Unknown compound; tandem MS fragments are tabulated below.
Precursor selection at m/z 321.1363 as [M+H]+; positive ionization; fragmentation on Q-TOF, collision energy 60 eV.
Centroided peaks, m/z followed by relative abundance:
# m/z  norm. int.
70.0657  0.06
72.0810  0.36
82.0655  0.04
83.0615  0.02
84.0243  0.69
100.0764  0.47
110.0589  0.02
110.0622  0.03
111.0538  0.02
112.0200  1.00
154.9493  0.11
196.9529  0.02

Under [M+H]+, neutral M equals 321.1363 - 1.0073 = 320.1290 Da.
Within 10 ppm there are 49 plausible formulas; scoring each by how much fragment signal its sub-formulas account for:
C15H17FN4O3 +1.7 ppm, 95%
C12H18F2N4O4 -1.8 ppm, 95%
C13H22FN2O4P -3.4 ppm, 95%
No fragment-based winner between C15H17FN4O3 and C12H18F2N4O4; C15H17FN4O3 is assigned (+1.7 ppm, RDBE 9).
Major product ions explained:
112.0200 C5H3FNO+, loss of C10H15N3O2
100.0764 C5H10NO+, loss of C10H8FN3O2; methylene-morpholinium
84.0243 C4H3FN+, loss of C11H15N3O3
82.0655 C5H8N+, loss of C10H10FN3O3
72.0810 C4H10N+, loss of C11H8FN3O3
70.0657 C4H8N+, loss of C11H10FN3O3
Bond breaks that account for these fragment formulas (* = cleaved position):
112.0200 *C(=O)c1cc(F)c[nH]1
100.0764 *C1CN(*)CC(C)O1
84.0243 *c1cc(F)c[nH]1
Conclusion: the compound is CC1CN(C(=O)c2cc(F)c[nH]2)CC(c2nc(C3CC3)no2)O1, formula C15H17FN4O3.
